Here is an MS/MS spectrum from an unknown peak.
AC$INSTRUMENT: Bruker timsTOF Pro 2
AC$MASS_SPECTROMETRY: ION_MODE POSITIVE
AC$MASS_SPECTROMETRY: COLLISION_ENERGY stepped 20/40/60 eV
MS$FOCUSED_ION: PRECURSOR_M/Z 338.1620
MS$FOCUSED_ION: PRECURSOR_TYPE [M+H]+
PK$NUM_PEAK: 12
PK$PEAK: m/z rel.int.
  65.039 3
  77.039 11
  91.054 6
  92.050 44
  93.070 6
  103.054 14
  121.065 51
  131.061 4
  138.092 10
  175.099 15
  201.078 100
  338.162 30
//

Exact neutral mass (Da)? 337.1539. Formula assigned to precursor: C18H20N5O2+. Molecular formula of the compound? C18H19N5O2. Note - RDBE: 12. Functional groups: phenol, urea, benzene ring, pyridine, pyrazole. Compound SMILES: O=C(NCCc1ccccc1O)Nc1ccn(Cc2ccccn2)n1.
